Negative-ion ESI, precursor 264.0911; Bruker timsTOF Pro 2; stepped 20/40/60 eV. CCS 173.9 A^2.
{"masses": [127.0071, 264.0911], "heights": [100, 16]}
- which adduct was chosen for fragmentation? [M-H]-
- How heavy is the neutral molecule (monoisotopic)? 265.0982
- Possible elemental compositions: C10H19NO5S (-0.1 ppm), C13H16ClN3O (+0.7 ppm), C8H16FN5O2S (-9.4 ppm); 18 CHNOPSFCl formulas within 10 ppm
- What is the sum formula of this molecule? C13H16ClN3O
- Annotate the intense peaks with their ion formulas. 127.0071 C5H4ClN2-
- Assigned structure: O=C(Nc1cncc(Cl)c1)NC12CCC(CC1)C2
